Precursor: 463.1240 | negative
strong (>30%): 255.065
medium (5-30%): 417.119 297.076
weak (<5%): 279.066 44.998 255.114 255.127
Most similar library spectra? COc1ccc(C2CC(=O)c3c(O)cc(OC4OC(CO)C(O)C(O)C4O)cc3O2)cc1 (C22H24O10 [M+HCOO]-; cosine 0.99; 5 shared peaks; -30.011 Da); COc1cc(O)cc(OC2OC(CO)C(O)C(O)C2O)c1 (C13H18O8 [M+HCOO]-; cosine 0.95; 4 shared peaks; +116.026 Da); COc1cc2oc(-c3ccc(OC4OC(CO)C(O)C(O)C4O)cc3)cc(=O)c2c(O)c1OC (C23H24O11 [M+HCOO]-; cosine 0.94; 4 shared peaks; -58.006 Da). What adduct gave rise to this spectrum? [M+HCOO]-. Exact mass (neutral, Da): 418.1264. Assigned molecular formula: C21H22O9. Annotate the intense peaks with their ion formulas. 417.119 C21H21O9-, 297.076 C17H13O5-, 279.066 C17H11O4-, 255.065 C15H11O4-, 44.998 CHO2-. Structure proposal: O=C1CC(c2ccccc2)Oc2cc(OC3OC(CO)C(O)C(O)C3O)cc(O)c21. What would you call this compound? Pinocembrin-7-O-D-glucoside. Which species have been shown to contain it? Viscum articulatum, Viscum coloratum. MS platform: Orbitrap ID-X. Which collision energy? NCE 20.
